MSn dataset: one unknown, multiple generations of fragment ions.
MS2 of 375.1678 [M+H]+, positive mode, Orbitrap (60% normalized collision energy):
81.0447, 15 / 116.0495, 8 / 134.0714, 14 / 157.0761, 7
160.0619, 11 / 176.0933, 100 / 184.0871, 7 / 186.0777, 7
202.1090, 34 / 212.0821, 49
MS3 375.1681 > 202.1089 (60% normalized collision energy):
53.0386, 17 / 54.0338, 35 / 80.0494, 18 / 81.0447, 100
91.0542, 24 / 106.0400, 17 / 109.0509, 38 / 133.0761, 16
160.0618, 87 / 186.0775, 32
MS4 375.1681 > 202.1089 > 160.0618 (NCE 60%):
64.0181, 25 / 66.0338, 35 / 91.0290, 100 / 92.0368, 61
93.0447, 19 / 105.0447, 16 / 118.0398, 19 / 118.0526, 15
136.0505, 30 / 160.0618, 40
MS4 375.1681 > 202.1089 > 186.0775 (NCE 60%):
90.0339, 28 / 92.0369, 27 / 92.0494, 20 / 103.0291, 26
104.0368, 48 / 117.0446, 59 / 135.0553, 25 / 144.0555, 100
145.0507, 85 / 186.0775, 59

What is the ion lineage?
C19H19N8O+ -(C9H7N3O)-> C10H12N5+ -(C3H6)-> C7H6N5+
C19H19N8O+ -(C9H7N3O)-> C10H12N5+ -(CH4)-> C9H8N5+
formula: C19H18N8O
smiles: Cc1nc2ncnn2c(N2CC(n3nc(-c4ccncc4)ccc3=O)C2)c1C
